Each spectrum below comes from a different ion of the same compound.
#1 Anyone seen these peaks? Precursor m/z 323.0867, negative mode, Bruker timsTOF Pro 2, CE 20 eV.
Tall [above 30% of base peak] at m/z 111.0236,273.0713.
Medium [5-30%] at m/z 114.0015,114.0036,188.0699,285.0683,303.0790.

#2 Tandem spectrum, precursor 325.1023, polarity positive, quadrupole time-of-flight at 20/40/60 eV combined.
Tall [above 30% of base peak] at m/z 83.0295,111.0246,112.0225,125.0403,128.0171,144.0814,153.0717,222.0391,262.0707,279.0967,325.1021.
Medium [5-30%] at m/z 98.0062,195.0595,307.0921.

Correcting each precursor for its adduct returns 324.0940 from 323.0867 as [M-H]-, 324.0950 from 325.1023 as [M+H]+.
Neutral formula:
C15H17FN2O3S
Exercise: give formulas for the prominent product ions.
from the [M-H]- precursor, 303.0790 C15H15N2O3S-; 188.0699 C11H10NO2-; 114.0015 C4H4NOS-
SMILES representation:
CCC(Oc1ccccc1F)C(=O)NCc1nc(CO)cs1
Structure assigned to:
2-(2-fluorophenoxy)-N-{[4-(hydroxymethyl)-1,3-thiazol-2-yl]methyl}butanamide
